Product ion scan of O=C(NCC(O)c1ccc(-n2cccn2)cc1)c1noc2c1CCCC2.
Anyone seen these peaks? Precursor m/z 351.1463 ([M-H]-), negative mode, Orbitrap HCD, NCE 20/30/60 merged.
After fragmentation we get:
41.998 : 14, 66.034 : 38, 122.060 : 100, 200.081 : 7, 228.076 : 11
